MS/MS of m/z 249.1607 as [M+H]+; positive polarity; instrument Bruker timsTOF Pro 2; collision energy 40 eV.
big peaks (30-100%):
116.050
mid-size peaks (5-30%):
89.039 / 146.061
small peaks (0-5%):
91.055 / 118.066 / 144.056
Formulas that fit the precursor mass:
C7H20N8S (+1.0 ppm), C12H25O3P (-2.9 ppm), C14H20N2O2 (+3.8 ppm), C9H21ClN6 (+7.3 ppm), C11H24N2O2S (-9.8 ppm); 7 CHNOPSFCl formulas within 10 ppm
Chemical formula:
C14H20N2O2
Formula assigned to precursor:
C14H21N2O2+
Annotated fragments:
146.061 C9H8NO+; 116.050 C8H6N+; 89.039 C7H5+
Precursor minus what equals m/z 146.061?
C5H13NO
Indicative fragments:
91.055 = benzyl/tropylium
Known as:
4-({[(2S)-1-hydroxy-3-methylbutan-2-yl]amino}methyl)-3-methoxybenzonitrile
Identify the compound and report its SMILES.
COc1cc(C#N)ccc1CNC(CO)C(C)C
